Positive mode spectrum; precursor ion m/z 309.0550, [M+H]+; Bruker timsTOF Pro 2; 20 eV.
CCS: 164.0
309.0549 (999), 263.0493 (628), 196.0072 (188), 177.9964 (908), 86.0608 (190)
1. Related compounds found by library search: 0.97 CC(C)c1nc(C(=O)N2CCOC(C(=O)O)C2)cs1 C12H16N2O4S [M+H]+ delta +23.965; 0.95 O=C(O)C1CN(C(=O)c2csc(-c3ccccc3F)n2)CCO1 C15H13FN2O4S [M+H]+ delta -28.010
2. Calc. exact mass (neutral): 308.0467
3. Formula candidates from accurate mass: C10H14Cl2F4N2 (+2.3 ppm), C13H12N2O5S (+3.3 ppm), C14H5FN6O2 (+6.2 ppm), C8H10F2N6O3S (-8.4 ppm); 83 CHNOPSFCl formulas within 10 ppm
4. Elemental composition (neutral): C13H12N2O5S
5. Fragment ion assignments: 263.0493 C12H11N2O3S+, 196.0072 C8H6NO3S+, 177.9964 C8H4NO2S+, 86.0608 C4H8NO+
6. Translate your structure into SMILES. O=C(O)C1CN(C(=O)c2csc(-c3ccoc3)n2)CCO1
